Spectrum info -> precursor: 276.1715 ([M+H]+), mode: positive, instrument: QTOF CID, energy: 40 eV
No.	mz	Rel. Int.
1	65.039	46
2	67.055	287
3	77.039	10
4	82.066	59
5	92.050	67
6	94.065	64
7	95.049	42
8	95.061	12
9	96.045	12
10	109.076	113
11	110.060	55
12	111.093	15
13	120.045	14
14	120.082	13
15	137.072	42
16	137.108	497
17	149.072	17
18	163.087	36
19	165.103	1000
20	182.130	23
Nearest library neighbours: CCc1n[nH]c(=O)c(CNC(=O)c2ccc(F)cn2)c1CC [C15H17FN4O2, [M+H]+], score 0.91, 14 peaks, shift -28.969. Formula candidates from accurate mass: C15H21N3O2 (+3.1 ppm), C14H26ClNO2 (-3.6 ppm), C10H22ClN7 (+6.2 ppm), C8H18FN9O (+8.7 ppm); 9 CHNOPSFCl formulas within 10 ppm. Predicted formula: C15H21N3O2. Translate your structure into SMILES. CCc1n[nH]c(=O)c(CNC(=O)C2CC=CC2)c1CC.
